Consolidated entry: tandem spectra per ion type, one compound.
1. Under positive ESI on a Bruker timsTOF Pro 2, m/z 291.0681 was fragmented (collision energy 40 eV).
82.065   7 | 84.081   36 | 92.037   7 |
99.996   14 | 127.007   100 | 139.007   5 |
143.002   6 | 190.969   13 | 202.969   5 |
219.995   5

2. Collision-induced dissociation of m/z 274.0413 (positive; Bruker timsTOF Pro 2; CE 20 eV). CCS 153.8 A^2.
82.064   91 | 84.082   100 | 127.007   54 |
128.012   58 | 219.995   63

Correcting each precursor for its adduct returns 290.0608 from 291.0681 as [M+H]+, 290.0606 from 274.0413 as [M+H-NH3]+.
Formula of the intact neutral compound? C10H15ClN4O2S
Write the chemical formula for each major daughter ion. from the [M+H]+ precursor, 219.995 C6H7ClN3O2S+, 190.969 C5H4ClN2O2S+, 92.037 C5H4N2+, 84.081 C5H10N+, 82.065 C5H8N+
Structure, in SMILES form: NC1CCCN(S(=O)(=O)c2cc(Cl)cnc2N)C1
What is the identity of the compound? 3-[(3-aminopiperidin-1-yl)sulfonyl]-5-chloropyridin-2-amine
